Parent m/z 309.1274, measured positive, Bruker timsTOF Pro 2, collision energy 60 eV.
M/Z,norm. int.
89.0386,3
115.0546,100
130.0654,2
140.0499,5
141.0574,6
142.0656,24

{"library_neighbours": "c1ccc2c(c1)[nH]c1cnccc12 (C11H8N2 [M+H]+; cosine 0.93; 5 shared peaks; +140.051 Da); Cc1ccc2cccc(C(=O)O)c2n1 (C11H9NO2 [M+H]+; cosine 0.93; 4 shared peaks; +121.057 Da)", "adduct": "[M+H]+", "neutral_mass": "308.1195", "formula": "C15H20N2O3S", "precursor_ion": "C15H21N2O3S+", "smiles": "CCC(CCO)NS(=O)(=O)c1cccc2ccc(C)nc12"}
